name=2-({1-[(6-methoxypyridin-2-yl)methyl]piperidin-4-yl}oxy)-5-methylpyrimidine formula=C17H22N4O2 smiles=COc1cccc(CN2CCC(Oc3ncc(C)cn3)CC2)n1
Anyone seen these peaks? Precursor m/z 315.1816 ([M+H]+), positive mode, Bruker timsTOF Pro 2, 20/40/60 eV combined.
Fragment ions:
77.0400	4	C6H5+
79.0554	2	C6H7+
92.0505	2	C6H6N+
94.0662	3	C6H8N+
107.0377	3
122.0612	32	C7H8NO+
151.0878	10	C8H11N2O+
205.1352	100	C12H17N2O+
315.1823	4	C17H23N4O2+
CCS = 179.1
